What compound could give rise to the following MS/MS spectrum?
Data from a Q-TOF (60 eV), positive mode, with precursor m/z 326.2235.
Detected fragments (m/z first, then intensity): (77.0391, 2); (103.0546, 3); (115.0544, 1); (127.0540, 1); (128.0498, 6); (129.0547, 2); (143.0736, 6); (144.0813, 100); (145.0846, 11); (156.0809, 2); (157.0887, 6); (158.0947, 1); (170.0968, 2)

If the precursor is [M+H]+, then M = 326.2235 - 1.0073 = 325.2162 Da.
Mass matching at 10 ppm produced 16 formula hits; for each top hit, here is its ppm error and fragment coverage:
C17H28FN3O2 -1.0 ppm, 12%
C20H27N3O +2.5 ppm, 90%
C12H31N5O3S +4.5 ppm, 10%
C13H24FN9 +7.2 ppm, 83%
C20H27N3O was retained as the molecular formula: +2.5 ppm, RDBE 9, best fragment agreement.
How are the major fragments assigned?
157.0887 C11H11N+, loss of C9H17N2O
144.0813 C10H10N+, loss of C10H18N2O
143.0736 C10H9N+, loss of C10H19N2O
128.0498 C9H6N+, loss of C11H22N2O
Substructures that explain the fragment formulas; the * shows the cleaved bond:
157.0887 *Cc1cc(C)nc2ccccc12
144.0813 *c1cc(C)nc2ccccc12
143.0736 *c1cc(C)nc2ccccc12
128.0498 *c1cc(*)c2ccccc2n1
Candidate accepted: Cc1cc(CN2CCN(C(=O)C(C)(C)C)CC2)c2ccccc2n1, C20H27N3O.
